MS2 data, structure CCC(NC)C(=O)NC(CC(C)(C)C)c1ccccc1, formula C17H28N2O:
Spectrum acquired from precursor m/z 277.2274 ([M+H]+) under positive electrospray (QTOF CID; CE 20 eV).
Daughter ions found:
# >30%
72.081 [C4H10N+]; 105.071 [C8H9+]; 117.103 [C5H13N2O+]
# 5-30%
91.055 [C7H7+]; 161.133 [C12H17+]; 277.228 [C17H29N2O+]
